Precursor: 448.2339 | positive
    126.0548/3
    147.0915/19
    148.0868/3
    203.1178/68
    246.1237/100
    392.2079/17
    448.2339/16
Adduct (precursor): [M+H]+
Monoisotopic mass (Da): 447.2270
Q: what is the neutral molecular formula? C25H29N5O3
Product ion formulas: 392.2079 C22H26N5O2+; 246.1237 C13H16N3O2+; 203.1178 C12H15N2O+; 147.0915 C9H11N2+
Molecule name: 1-(1-PROPANOYL-2,3-DIHYDRO-1H-INDOL-5-YL)-4-[4-(PYRIDIN-2-YL)PIPERAZINE-1-CARBONYL]PYRROLIDIN-2-ONE
Output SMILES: CCC(=O)N1CCc2cc(N3CC(C(=O)N4CCN(c5ccccn5)CC4)CC3=O)ccc21
Instrument: Orbitrap ID-X
Energy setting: NCE 30
